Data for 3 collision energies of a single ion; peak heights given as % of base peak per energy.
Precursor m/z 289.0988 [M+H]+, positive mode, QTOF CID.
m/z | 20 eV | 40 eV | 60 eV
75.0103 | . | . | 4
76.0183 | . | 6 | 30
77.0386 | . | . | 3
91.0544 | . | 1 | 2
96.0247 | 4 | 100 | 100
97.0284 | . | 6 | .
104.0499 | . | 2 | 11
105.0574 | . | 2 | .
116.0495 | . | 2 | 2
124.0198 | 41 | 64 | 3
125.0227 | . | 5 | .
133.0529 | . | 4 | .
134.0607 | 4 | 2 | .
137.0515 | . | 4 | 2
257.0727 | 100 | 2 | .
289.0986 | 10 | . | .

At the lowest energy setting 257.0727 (C14H10FN2O2+) is the base peak; at the highest, 96.0247 (C5H3FN+) is.
{"fragments": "257.0727 C14H10FN2O2+; 124.0198 C6H3FNO+; 104.0499 C7H6N+; 96.0247 C5H3FN+; 76.0183 C5H2N+", "formula": "C15H13FN2O3", "name": "methyl 2-(N-methyl-5-fluoropyridine-3-amido)benzoate", "smiles": "COC(=O)c1ccccc1N(C)C(=O)c1cncc(F)c1"}
